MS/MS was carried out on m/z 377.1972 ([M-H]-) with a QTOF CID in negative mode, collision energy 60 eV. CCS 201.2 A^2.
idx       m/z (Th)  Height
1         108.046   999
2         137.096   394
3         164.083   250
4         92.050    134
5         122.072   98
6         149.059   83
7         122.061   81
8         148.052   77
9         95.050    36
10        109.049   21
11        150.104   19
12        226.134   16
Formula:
C22H26N4O2
Ion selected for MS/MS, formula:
C22H25N4O2-
Annotation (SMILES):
Cc1ccn(CC(=O)Nc2cc(C(C)(C)C)nn2Cc2ccccc2)c(=O)c1
